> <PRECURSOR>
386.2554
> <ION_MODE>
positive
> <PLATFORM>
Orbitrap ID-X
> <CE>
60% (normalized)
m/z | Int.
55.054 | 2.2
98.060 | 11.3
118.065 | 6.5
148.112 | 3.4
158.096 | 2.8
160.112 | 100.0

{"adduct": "[M+H]+", "neutral_mass": "385.2478", "precursor_ion": "C21H32N5O2+", "fragments": "160.112 C11H14N+; 118.065 C8H8N+; 98.060 C5H8NO+", "formula": "C21H31N5O2", "rdbe": "9", "groups": "aniline nitrogen, urea, benzene ring, piperazine, pyrrolidine", "smiles": "O=C(NCc1ccccc1N1CCCC1)N1CCN(C(=O)N2CCCC2)CC1"}
